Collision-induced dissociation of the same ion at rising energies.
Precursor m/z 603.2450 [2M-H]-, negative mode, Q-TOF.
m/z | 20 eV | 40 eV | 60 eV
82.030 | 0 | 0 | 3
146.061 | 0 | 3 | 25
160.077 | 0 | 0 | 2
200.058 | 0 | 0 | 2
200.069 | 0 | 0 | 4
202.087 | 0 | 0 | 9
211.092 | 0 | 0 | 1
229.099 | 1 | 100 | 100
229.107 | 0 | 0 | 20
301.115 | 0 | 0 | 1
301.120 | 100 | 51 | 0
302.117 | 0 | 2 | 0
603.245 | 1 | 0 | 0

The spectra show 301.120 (C16H17N2O4-) as the strongest signal at low energy, with 229.099 (C13H13N2O2-) taking its place at high energy.
fragments	301.120 C16H17N2O4-; 229.099 C13H13N2O2-; 146.061 C9H8NO-
formula	C16H18N2O4
smiles	c1cc(C(=O)N(CCC(=O)O)C2CC2)cc2c1NC(=O)CC2
